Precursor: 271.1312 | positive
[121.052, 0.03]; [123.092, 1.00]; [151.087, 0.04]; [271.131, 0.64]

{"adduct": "[M+H]+", "neutral_mass": "270.1229", "candidate_formulas": "C12H18F4O2 (-1.4 ppm), C10H23O6P (+2.6 ppm), C13H14N6O (+3.8 ppm); 27 CHNOPSFCl formulas within 10 ppm", "formula": "C13H14N6O", "fragments": "123.092 C7H11N2+, 121.052 C5H5N4+", "name": "2-{5-[(1,3,5-trimethyl-1H-pyrazol-4-yl)methyl]-1,2,4-oxadiazol-3-yl}pyrazine", "smiles": "Cc1nn(C)c(C)c1Cc1nc(-c2cnccn2)no1", "instrument": "Bruker timsTOF Pro 2", "collision_energy": "20 eV"}
